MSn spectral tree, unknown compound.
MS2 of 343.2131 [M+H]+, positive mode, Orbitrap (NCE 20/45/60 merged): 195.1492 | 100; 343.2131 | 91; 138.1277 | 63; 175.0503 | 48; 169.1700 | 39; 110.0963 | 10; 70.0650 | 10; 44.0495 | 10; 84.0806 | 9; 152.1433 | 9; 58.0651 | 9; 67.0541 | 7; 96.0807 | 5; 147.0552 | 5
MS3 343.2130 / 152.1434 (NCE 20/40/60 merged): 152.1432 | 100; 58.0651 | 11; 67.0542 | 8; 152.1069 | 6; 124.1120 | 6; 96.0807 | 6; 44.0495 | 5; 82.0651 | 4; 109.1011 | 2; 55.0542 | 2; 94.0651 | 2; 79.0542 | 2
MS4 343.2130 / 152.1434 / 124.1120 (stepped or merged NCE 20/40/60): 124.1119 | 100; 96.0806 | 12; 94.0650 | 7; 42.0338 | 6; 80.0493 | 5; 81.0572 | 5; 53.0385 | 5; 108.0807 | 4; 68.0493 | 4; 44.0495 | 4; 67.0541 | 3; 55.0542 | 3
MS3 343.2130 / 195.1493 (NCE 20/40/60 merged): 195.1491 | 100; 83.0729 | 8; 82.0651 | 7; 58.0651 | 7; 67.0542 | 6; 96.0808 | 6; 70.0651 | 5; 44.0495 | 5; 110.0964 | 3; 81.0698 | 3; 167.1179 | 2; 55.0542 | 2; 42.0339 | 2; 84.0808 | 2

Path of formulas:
C19H27N4O2+, minus C9H9N3O2 gives C10H18N+, minus C2H4 gives C8H14N+
C19H27N4O2+, minus C8H8N2O gives C11H19N2O+
Q: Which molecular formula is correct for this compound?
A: C19H26N4O2
Q: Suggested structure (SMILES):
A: Cc1nc2c(NC(=O)N3CCCC4(CCN(C)CC4)C3)cccc2o1
